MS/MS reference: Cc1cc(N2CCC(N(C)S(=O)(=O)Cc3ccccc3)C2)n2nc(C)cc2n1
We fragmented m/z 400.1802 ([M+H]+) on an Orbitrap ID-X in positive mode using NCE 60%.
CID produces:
MEDIUM, 5–30 %: 82.065 [C5H8N+] / 147.079 [C8H9N3+] / 176.106 [C9H12N4+] / 189.114 [C10H13N4+] / 201.113 [C11H13N4+] / 230.140 [C12H16N5+] / 244.156 [C13H18N5+] | LARGE, > 30 %: 175.098 [C9H11N4+]
